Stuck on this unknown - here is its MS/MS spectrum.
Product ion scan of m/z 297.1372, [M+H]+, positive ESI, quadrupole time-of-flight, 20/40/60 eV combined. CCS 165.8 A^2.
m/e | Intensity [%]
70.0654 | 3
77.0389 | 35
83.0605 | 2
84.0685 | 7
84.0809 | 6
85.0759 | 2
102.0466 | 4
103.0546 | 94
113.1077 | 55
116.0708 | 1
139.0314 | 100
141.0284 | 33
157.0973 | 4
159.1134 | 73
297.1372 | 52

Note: [M+H]+ assumed; M = 297.1372 - 1.0073 = 296.1299 Da.
Taking C15H21ClN2O2 from the 29 candidates at 10 ppm (+2.6 ppm error, RDBE 6).
Explained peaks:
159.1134 C7H15N2O2+, loss of C8H7Cl
157.0973 C7H13N2O2+, loss of C8H9Cl
139.0314 C8H8Cl+, loss of C7H14N2O2
113.1077 C6H13N2+, loss of C9H9ClO2
103.0546 C8H7+, loss of C7H15ClN2O2
102.0466 C8H6+, loss of C7H16ClN2O2
84.0809 C5H10N+, loss of C10H12ClNO2
84.0685 C4H8N2+, loss of C11H14ClO2
77.0389 C6H5+, loss of C9H17ClN2O2; phenyl
Observed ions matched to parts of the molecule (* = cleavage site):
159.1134 *N1CCN(C(C)C(=O)O)CC1
157.0973 *N1CCN(C(C)C(=O)O)CC1
139.0314 *C(C)c1ccccc1Cl
103.0546 *c1ccccc1C(*)C
Solution: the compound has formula C15H21ClN2O2 and SMILES CC(C(=O)O)N1CCN(C(C)c2ccccc2Cl)CC1.
